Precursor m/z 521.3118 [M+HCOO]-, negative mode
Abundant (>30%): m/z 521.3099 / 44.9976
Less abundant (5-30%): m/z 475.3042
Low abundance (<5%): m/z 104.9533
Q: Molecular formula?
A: C28H44O6
Q: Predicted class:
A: Bile acids, alcohols and derivatives
Q: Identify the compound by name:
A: Ergosta-7,24(28)-dien-6-one, 2,3,14,20,22-pentahydroxy-, (2beta,3beta,5beta,22R)-
Q: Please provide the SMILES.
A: C=C(CC(O)C(C)(O)C1CCC2(O)C3=CC(=O)C4CC(O)C(O)CC4(C)C3CCC12C)C(C)C
Q: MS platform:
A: Orbitrap ID-X
Q: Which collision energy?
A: NCE 20
